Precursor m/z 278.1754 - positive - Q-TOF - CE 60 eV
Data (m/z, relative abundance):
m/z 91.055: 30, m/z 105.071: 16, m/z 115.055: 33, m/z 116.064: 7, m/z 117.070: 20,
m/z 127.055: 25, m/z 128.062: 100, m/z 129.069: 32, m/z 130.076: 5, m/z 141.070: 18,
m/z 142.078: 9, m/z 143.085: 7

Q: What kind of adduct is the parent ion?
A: [M+H]+
Q: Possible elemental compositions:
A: C16H23NO3 (+1.2 ppm), C14H25F2NS (+2.0 ppm), C13H24FNO4 (-2.9 ppm), C9H20FN7O2 (+6.8 ppm); 8 CHNOPSFCl formulas within 10 ppm
Q: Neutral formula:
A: C16H23NO3
Q: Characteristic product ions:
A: 91.055 = benzyl/tropylium
Q: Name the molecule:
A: 1-{4-[2-(hydroxymethyl)phenyl]piperidin-1-yl}-2-methoxypropan-1-one
Q: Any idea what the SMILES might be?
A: COC(C)C(=O)N1CCC(c2ccccc2CO)CC1
